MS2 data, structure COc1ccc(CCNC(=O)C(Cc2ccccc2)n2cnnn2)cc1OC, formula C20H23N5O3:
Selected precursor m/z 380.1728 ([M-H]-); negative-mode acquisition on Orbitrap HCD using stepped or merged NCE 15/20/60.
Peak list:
strong (>30%): 69.0199 97.0272 188.0814
medium (5-30%): 41.0140 96.0195
